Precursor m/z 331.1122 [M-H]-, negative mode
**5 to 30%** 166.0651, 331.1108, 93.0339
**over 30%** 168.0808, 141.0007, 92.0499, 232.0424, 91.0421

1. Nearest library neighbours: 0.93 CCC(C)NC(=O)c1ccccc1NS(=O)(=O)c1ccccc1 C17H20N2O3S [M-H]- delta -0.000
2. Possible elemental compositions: C17H20N2O3S (0.0 ppm), C15H22F2N2S2 (+0.7 ppm), C9H22ClFN6O2S (-0.8 ppm), C17H17F5O (-1.4 ppm), C10H14F6N6 (+3.2 ppm); 38 CHNOPSFCl formulas within 5 ppm
3. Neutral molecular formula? C17H20N2O3S
4. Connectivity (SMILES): CCOC(=O)c1c(-c2ccc(OC)cc2)csc1N=CN(C)C
5. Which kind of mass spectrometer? Orbitrap ID-X
6. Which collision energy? NCE 60%
